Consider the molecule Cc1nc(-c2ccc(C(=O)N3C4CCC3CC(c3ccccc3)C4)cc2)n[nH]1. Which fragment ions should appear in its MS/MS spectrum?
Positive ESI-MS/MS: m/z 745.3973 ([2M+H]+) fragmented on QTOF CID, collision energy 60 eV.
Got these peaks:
171.116 3
186.066 9
186.129 10
373.203 100
